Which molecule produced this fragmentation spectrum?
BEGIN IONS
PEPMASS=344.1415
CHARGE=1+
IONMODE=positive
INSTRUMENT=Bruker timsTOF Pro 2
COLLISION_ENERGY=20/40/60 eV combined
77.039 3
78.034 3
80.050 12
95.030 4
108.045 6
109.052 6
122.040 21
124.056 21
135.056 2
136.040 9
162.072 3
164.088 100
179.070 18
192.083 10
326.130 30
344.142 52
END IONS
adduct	[M+H]+
neutral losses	H2O (water) to 326.130
formula	C18H18FN3O3
smiles	Cn1ccc(C(=O)NC2CCCN(c3ccccc3F)C2=O)cc1=O
